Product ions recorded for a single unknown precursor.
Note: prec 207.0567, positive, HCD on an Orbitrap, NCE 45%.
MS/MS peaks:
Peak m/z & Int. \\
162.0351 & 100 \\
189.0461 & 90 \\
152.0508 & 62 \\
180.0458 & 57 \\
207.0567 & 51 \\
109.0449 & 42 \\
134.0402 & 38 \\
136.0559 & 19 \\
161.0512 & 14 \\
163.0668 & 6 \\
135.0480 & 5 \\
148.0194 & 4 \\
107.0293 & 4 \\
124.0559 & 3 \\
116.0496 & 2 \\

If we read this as [M+H]+, the neutral should be 207.0567 - 1.0073 = 206.0494 Da.
Accurate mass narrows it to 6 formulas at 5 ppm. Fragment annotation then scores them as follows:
C11H11O2P -1.2 ppm, 0%
C10H7FN2O2 +1.3 ppm, 100%
C12H11ClO -2.0 ppm, 0%
C7H8F2N2O3 -4.2 ppm, 10%
Preferred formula C10H7FN2O2 -- +1.3 ppm, RDBE 8, strongest fragment support.
Fragment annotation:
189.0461 C10H6FN2O+, loss of water (H2O)
163.0668 C9H8FN2+, loss of carbon dioxide (CO2)
161.0512 C9H6FN2+, loss of formic acid (or H2O + CO) (CH2O2)
109.0449 C7H6F+, loss of C3H2N2O2; fluorobenzyl
107.0293 C7H4F+, loss of C3H4N2O2
Pieces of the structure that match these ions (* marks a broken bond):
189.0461 *C(=O)c1cc(F)ccc1-n1ccnc1
163.0668 *c1cc(F)ccc1-n1ccnc1
161.0512 *c1cc(F)ccc1-n1ccnc1
The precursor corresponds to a C10H7FN2O2 species with structure O=C(O)c1cc(F)ccc1-n1ccnc1.
